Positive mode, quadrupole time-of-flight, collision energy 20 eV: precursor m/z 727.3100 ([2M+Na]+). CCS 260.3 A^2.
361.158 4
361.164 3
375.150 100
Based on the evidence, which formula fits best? C18H22F2N2O3
DBE: 8
